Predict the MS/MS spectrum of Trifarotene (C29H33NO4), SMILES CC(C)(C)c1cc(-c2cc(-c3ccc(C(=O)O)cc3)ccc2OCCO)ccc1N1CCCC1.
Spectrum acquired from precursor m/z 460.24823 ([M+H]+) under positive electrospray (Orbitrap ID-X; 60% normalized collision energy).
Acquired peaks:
(57.06958, 100%), (318.11227, 60%), (372.15905, 45%), (301.08570, 35%), (330.11234, 30%), (344.12812, 26%), (400.19079, 26%), (147.10374, 26%),
(358.14337, 24%), (316.09720, 23%), (304.09686, 16%), (359.15082, 14%), (132.08043, 12%), (305.10400, 12%), (346.14334, 11%), (257.09546, 10%),
(274.12283, 10%), (300.10092, 9%), (356.12756, 9%), (329.10446, 9%)
